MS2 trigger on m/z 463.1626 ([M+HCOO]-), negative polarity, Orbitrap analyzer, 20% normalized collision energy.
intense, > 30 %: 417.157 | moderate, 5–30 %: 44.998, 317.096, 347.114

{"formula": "C23H22N4O4", "fragments": "417.157 C23H21N4O4-, 347.114 C19H15N4O3-", "neutral_losses": "CH2O2 (formic acid from the adduct) to 417.157", "groups": "amide; benzene ring; indole", "smiles": "c1cc(NC(=O)Cn2c(-c3nnc(CCC)o3)cc3ccccc32)cc2c1OCCO2"}
